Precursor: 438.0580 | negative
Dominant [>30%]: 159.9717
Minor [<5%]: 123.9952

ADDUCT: [M+Cl]-
NEUTRAL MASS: 403.0888
FORMULA: C17H23Cl2N3O2S
PRECURSOR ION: C17H23Cl3N3O2S-
RDBE: 7
SMILES: O=C(NCC1(N2CCOCC2)CCSCC1)Nc1ccc(Cl)c(Cl)c1
INSTRUMENT: Orbitrap ID-X
COLLISION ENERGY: NCE 60%
